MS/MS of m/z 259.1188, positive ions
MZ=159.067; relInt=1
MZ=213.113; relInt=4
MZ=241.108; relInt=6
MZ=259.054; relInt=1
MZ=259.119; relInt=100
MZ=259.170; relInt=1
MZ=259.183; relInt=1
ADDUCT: [M+H]+
CANDIDATE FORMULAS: C9H19FO7 (+0.2 ppm), C13H14N4O2 (-0.6 ppm), C13H22OS2 (+1.2 ppm), C7H20Cl2N6 (-4.4 ppm), C12H18O6 (+4.6 ppm); 9 CHNOPSFCl formulas within 5 ppm
FORMULA: C13H14N4O2
PRECURSOR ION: C13H15N4O2+
GROUPS: carboxylic acid; pyridine; piperidine
SMILES: O=C(O)C1CCN(c2ccc3nccnc3n2)CC1
INSTRUMENT: Orbitrap ID-X
COLLISION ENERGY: NCE 20%
